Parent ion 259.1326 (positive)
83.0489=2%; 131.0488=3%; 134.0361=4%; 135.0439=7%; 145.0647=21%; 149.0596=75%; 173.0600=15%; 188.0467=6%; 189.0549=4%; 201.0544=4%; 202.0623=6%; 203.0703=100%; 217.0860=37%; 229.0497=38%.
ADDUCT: [M+H]+
FORMULA: C16H18O3
FRAGMENTS: 217.0860 C13H13O3+, 189.0549 C11H9O3+, 188.0467 C11H8O3+, 173.0600 C11H9O2+, 149.0596 C9H9O2+, 145.0647 C10H9O+
RDBE: 8
CLASS: 1-benzopyrans
SMILES: C=CC(C)(C)c1c(OC)oc2cccc(C)c2c1=O
NAME: 2-Methoxy-5-methyl-3-(2-methylbut-3-en-2-yl)chromen-4-one
INSTRUMENT: Orbitrap ID-X
COLLISION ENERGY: NCE 45%
